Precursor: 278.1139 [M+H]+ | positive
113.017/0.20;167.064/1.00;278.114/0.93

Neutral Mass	277.1060
Candidate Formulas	C13H21ClFNS (-0.4 ppm), C11H17F2N3OS (+2.1 ppm), C14H11N7 (-3.5 ppm), C9H19F3NO3P (+4.2 ppm), C14H16FN3S (+6.2 ppm); 20 CHNOPSFCl formulas within 10 ppm
Formula	C11H17F2N3OS
Rdbe	4
Smiles	C1CN(c2nccs2)CCC1NCC(F)(F)CO
Instrument	Bruker timsTOF Pro 2
Collision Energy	20 eV
Ccs	158.1
